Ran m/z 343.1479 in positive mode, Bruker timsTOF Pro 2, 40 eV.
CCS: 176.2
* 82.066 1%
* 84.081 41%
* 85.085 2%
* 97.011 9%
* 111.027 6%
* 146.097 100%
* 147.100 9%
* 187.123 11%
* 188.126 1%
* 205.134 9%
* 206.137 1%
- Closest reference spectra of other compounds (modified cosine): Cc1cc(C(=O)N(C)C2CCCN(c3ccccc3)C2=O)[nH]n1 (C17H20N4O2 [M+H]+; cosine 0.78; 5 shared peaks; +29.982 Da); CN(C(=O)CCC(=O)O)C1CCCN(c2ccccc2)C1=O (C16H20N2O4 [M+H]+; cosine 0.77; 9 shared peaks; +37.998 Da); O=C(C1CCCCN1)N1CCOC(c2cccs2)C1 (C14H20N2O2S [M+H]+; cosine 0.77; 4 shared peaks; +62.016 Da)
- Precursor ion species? [M+H]+
- Monoisotopic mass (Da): 342.1402
- Neutral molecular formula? C19H22N2O2S
- Peak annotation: 187.123 C12H15N2+; 146.097 C10H12N+; 84.081 C5H10N+
- Any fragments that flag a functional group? 84.081 = tetrahydropyridinium (piperidine type)
- Candidate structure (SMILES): c1ccccc1N1CCCC(N(C)C(=O)CCc2ccsc2)C1=O
- What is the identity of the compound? N-methyl-N-(2-oxo-1-phenylpiperidin-3-yl)-3-(thiophen-3-yl)propanamide
